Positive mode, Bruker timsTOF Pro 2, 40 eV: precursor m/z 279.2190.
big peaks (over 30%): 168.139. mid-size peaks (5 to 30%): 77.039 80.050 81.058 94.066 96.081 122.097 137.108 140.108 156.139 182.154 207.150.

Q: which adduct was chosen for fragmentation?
[M+H]+
Possible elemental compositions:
C13H31N2O2P (-2.1 ppm), C15H26N4O (+3.8 ppm), C14H30O5 (+8.6 ppm); 7 CHNOPSFCl formulas within 10 ppm
What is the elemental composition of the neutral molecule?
C15H26N4O
Top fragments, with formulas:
168.139 C10H18NO+, 156.139 C9H18NO+, 96.081 C6H10N+, 81.058 C5H7N+, 80.050 C5H6N+
Translate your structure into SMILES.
CC(C)n1cc(CN2CCC(C3CCOC3)CC2)nn1
Substance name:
4-(oxolan-3-yl)-1-{[1-(propan-2-yl)-1H-1,2,3-triazol-4-yl]methyl}piperidine
